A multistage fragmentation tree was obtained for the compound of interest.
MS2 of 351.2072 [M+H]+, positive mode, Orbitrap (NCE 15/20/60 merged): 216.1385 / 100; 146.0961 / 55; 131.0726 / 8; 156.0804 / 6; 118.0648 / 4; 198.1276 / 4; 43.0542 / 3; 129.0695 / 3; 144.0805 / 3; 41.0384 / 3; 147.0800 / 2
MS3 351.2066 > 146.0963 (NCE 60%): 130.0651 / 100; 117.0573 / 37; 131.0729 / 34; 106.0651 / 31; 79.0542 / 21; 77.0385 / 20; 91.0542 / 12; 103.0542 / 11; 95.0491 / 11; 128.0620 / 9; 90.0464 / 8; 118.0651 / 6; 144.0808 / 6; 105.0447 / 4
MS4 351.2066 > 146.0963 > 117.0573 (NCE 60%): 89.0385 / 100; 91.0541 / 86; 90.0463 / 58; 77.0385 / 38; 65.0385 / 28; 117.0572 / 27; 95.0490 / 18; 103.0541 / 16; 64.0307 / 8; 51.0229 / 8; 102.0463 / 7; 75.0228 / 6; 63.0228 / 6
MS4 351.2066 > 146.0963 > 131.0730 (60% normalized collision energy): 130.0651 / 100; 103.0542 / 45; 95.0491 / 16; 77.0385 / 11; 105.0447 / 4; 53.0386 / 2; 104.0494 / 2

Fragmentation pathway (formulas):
C22H27N2O2+ -(C12H15NO2)-> C10H12N+ -(C2H5)-> C8H7N+
C22H27N2O2+ -(C12H15NO2)-> C10H12N+ -(CH3)-> C9H9N+
- What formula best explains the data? C22H26N2O2
- Compound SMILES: CC(=O)N(c1ccccc1)C1CC(C)N(C(=O)C(C)C)c2ccccc21
- Which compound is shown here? N-[2-methyl-1-(2-methylpropanoyl)-3,4-dihydro-2H-quinolin-4-yl]-N-phenylacetamide
